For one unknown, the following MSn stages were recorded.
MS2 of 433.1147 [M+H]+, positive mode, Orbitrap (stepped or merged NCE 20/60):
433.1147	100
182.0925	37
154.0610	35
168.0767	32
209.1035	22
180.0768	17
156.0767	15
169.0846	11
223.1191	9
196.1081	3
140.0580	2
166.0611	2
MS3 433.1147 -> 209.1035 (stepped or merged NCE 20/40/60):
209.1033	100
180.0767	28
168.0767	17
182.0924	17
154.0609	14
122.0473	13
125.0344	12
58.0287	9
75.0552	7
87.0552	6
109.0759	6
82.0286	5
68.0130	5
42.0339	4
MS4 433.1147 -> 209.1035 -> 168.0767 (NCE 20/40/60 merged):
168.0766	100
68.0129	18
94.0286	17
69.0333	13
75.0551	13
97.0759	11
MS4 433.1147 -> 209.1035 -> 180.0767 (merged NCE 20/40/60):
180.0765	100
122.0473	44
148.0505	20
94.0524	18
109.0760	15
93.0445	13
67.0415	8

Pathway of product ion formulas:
C17H20F3N4O4S+ -(C8H7F3O2S)-> C9H13N4O2+ -(C2H3N)-> C7H10N3O2+
C17H20F3N4O4S+ -(C8H7F3O2S)-> C9H13N4O2+ -(CH3N)-> C8H10N3O2+
Which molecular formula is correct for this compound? C17H19F3N4O4S
Give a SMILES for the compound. COc1cc(N2CCN(S(=O)(=O)c3ccc(C(F)(F)F)cc3)CC2)nc(OC)n1
